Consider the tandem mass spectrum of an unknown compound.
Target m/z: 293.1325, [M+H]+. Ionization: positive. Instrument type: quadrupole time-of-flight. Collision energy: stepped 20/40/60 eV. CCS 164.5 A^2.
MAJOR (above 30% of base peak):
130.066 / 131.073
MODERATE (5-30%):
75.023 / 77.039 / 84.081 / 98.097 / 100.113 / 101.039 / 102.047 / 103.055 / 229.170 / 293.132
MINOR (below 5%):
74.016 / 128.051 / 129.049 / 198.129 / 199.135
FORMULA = C15H20N2O2S
SMILES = c1ccc(C#C)cc1N(C)S(=O)(=O)N1CCCC(C)C1
